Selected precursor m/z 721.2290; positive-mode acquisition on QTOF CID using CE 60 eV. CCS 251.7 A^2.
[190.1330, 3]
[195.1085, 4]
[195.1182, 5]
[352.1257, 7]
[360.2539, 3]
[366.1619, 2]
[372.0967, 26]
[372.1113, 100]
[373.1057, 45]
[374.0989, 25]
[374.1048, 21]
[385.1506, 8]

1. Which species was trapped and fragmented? [2M+Na]+
2. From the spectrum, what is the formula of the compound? C17H20ClN3O3
3. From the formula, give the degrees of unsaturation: 9
4. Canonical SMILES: COC(=O)CN1CCCN(C(=O)c2cc3ccc(Cl)cc3[nH]2)CC1
